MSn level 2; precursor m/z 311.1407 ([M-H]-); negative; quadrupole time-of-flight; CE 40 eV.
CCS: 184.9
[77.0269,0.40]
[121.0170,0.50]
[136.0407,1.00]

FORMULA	C18H20N2O3
SMILES	COC(=O)c1cc(C(=O)NCC(C)c2cccc(C)c2)ccn1
